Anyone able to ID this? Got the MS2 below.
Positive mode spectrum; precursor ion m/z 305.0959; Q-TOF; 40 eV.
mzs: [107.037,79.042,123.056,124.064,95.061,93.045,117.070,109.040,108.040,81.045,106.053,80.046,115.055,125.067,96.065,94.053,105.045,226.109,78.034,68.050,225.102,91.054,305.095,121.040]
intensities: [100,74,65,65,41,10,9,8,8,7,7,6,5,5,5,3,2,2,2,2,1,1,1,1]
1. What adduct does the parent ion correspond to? [M+H]+
2. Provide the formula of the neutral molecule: C15H16N2O3S
3. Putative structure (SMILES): COc1ncccc1NS(=O)(=O)c1ccc2c(c1)CCC2
4. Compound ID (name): N-(2-methoxypyridin-3-yl)-2,3-dihydro-1H-indene-5-sulfonamide
